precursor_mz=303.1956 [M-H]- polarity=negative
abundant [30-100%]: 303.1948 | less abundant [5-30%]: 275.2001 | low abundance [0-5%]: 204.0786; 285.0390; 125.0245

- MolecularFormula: C19H28O3
- Which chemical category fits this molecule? Prenol lipids / Quinone and hydroquinone lipids
- From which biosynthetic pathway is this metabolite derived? Polyketides / Aromatic polyketides
- What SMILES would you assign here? CCCCCCCc1c(O)cc(CC=C(C)C)c(O)c1C=O
- Identified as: Flavoglaucin
- Which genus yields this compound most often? Aspergillus
- Instrument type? Orbitrap ID-X
- Which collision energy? NCE 20%
